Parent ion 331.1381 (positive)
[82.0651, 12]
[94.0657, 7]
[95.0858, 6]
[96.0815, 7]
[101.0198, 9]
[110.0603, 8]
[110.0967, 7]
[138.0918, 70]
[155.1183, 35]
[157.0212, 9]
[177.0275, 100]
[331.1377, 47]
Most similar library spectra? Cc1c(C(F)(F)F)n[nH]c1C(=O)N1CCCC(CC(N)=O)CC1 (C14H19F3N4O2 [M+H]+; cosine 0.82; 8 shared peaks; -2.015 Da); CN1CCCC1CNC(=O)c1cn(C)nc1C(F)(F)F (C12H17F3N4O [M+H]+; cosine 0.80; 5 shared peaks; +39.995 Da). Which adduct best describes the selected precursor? [M+H]+. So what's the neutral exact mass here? 330.1304. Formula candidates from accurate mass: C14H17F3N4O2 (+1.4 ppm), C11H18F4N4O3 (-2.1 ppm), C13H27FO4S2 (-8.0 ppm); 58 CHNOPSFCl formulas within 10 ppm. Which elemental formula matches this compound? C14H17F3N4O2. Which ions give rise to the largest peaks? 177.0275 C6H4F3N2O+, 157.0212 C6H3F2N2O+, 155.1183 C8H15N2O+, 138.0918 C8H12NO+, 110.0967 C7H12N+, 110.0603 C6H8NO+, 96.0815 C6H10N+, 82.0651 C5H8N+. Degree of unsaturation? 7. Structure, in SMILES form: c1(C(F)(F)F)n[nH]c(C)c1C(=O)NC1CCC(=O)NC12CCC2. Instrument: Bruker timsTOF Pro 2. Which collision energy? stepped 20/40/60 eV. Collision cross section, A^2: 170.7.
